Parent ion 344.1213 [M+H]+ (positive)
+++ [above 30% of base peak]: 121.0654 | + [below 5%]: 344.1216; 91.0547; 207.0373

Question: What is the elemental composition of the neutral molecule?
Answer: C18H15F2N3O2
Question: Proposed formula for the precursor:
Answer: C18H16F2N3O2+
Question: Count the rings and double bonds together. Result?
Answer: 12
Question: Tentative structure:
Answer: COc1cccc(CNC(=O)c2ccn(-c3c(F)cccc3F)n2)c1
Question: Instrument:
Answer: Bruker timsTOF Pro 2
Question: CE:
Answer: 20 eV
Question: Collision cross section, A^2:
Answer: 182.7
